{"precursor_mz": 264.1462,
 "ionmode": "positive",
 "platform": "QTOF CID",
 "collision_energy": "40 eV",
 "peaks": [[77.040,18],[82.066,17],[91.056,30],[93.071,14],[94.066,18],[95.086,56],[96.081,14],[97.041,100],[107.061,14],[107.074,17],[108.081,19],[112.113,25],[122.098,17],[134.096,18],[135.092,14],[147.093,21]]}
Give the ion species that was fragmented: [M+H]+. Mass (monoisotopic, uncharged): 263.1382. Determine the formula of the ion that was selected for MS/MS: C12H18N5O2+. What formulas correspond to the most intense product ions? 112.113 C7H14N+; 95.086 C7H11+; 91.056 C7H7+. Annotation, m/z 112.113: C7H14N+. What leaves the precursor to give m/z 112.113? C5H4N4O2. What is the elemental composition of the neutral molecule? C12H17N5O2. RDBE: 7. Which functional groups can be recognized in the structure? amide. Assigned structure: NC(=O)Cn1cc(C(=O)NCC2(C3CC3)CC2)nn1.
